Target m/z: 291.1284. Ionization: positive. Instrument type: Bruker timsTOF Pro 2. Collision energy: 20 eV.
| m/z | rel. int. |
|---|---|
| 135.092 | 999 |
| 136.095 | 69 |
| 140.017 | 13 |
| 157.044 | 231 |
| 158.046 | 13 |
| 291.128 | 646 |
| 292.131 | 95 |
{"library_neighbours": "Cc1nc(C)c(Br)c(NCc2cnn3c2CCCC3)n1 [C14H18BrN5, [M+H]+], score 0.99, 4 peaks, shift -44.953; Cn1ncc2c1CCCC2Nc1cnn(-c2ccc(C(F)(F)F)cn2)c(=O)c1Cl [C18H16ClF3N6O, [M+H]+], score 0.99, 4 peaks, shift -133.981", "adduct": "[M+H]+", "neutral_mass": "290.1201", "formula": "C14H18N4OS", "fragments": "157.044 C6H9N2OS+; 135.092 C8H11N2+", "smiles": "Cc1nc(C)c(C(=O)NC2CCCc3c2cnn3C)s1"}
